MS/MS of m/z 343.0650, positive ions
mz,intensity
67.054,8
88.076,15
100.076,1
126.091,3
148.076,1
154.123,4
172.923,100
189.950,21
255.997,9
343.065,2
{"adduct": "[M+H]+", "neutral_mass": "342.0579", "formula": "C14H19BrN2O3", "fragments": "189.950 C5H5BrNO2+, 172.923 C5H2BrO2+, 88.076 C4H10NO+", "rdbe": "6", "smiles": "O1CCN(C2(CNC(=O)c3ccc(Br)o3)CCC2)CC1", "instrument": "Orbitrap ID-X", "collision_energy": "45% (normalized)"}
